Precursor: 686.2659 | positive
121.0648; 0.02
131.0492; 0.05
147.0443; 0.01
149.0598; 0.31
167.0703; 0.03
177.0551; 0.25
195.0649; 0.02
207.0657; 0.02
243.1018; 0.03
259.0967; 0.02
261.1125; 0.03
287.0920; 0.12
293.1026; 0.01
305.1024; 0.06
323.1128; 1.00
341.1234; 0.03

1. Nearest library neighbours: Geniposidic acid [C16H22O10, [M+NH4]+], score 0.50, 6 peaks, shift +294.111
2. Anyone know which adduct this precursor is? [M+NH4]+
3. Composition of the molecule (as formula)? C31H40O16
4. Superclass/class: Lipids and lipid-like molecules > Prenol lipids > Terpene glycosides
5. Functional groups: ester; phenol; alcohol; methoxy; glycoside; benzene ring
6. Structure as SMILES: COc1ccc(C=CC(=O)OC2C(C)OC(OC3C=C(CO)C4C(OC5OC(CO)C(O)C(O)C5O)OC=CC34)C(O)C2O)cc1O
7. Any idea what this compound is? Scropheanoside I
8. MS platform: Orbitrap ID-X
9. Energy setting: NCE 20
